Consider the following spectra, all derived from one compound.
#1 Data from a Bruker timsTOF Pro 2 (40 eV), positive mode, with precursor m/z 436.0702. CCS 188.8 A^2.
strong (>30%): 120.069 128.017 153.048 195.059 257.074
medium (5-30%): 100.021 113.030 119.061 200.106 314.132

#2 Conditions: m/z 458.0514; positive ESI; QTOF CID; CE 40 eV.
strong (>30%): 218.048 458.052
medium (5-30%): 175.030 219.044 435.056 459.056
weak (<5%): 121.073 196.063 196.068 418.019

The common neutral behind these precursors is 435.0629 from 436.0702 as [M+H]+, 435.0622 from 458.0514 as [M+Na]+.
1. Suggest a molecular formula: C19H22BrN3O2S
2. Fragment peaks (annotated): from the [M+H]+ precursor, 314.132 C17H20N3OS+, 257.074 C14H13N2OS+, 195.059 C9H11N2OS+, 153.048 C7H9N2S+, 100.021 C4H6NS+
3. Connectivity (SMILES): CC(=O)N(c1nc(CN2CC(C)Oc3cc(C)c(Br)cc32)cs1)C1CC1
